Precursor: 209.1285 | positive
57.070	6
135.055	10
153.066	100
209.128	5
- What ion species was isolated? [M+H]+
- Molecular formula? C11H16N2O2
- Fragment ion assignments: 153.066 C7H9N2O2+, 135.055 C7H7N2O+, 57.070 C4H9+
- Structural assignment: C(=O)(O)c1cc(C2CC2)n(C(C)(C)C)n1
- MS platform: Orbitrap ID-X
- Which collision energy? NCE 15
